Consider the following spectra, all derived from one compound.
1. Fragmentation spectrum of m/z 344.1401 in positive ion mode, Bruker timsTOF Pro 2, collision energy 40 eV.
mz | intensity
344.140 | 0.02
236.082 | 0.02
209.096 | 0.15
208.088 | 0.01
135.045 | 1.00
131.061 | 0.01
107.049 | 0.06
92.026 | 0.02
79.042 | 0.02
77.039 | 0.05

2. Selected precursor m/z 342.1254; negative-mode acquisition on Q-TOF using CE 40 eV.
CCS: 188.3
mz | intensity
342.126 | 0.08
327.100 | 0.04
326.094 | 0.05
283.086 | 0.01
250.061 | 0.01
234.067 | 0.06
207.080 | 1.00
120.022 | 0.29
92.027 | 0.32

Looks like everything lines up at 343.1328 from 344.1401 as [M+H]+, 343.1327 from 342.1254 as [M-H]- neutral.
Question: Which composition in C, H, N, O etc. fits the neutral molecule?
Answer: C21H17N3O2
Question: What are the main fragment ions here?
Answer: from the [M+H]+ precursor, 135.045 C8H7O2+, 107.049 C7H7O+, 77.039 C6H5+
Question: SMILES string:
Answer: COc1ccc(C(=O)Nc2c(-c3ccccc3)nc3ccccn23)cc1
